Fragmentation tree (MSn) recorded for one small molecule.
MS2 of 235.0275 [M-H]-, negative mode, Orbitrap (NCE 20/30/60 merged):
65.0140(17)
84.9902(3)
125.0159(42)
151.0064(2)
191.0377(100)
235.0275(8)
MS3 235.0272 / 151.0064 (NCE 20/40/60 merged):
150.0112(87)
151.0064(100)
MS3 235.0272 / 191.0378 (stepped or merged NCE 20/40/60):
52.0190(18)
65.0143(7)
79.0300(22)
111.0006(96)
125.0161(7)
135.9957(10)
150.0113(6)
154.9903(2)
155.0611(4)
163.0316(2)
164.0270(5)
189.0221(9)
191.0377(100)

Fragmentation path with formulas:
C11H8ClN2O2-, minus CO2 gives C10H8ClN2-
Question: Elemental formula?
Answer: C11H9ClN2O2
Question: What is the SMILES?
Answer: O=C(O)c1cnn(Cc2ccc(Cl)cc2)c1
